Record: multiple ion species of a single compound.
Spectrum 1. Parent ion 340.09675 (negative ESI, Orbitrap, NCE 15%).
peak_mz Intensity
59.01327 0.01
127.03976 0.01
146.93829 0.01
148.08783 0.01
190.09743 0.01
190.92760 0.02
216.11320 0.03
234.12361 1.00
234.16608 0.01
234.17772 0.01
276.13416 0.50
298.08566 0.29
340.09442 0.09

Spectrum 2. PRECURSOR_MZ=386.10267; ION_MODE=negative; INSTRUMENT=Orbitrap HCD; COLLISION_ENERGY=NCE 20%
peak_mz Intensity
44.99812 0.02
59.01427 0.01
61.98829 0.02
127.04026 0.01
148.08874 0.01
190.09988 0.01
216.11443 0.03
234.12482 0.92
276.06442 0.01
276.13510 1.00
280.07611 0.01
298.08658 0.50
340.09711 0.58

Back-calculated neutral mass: 341.1040 from 340.09675 as [M-H]-, 341.1045 from 386.10267 as [M+HCOO]-.
{"formula": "C14H19N3O5S", "fragments": "from the [M-H]- precursor, 298.08566 C12H16N3O4S-; 276.13416 C14H18N3O3-", "smiles": "CC(=O)OC(C)(C)C(=O)Nc1ccc2c(c1)N(C)S(=O)(=O)N2C"}
